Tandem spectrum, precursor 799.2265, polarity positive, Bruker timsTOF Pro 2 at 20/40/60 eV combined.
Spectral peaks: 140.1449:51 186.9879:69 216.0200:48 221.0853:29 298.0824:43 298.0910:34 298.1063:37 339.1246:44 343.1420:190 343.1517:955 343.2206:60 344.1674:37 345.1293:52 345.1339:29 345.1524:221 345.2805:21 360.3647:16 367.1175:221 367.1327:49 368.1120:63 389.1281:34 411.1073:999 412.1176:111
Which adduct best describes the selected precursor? [2M+Na]+. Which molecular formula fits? C21H16N4O4. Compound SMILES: Cc1cccc2c1N1C(=O)CCC1(C(=O)O)n1nc(-c3ccccc3)c(=O)nc1-2.
